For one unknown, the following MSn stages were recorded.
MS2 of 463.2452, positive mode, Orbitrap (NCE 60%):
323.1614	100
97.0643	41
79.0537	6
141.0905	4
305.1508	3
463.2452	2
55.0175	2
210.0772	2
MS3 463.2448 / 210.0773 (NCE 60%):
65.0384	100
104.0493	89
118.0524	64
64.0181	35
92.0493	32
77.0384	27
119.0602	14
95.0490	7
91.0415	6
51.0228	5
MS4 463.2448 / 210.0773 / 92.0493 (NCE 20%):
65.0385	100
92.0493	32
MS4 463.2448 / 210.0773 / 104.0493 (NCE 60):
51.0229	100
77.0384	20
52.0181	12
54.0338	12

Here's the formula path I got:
C25H31N6O3+, minus C14H23NO3 gives C11H8N5+, minus C5H2N4 gives C6H6N+
Precursor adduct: [M+H]+. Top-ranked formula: C25H30N6O3. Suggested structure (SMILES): Nc1ccc(-c2nc(N3CC4CCC(C3)O4)c3cnn(C4CCC5(CC4)OCCO5)c3n2)cc1.
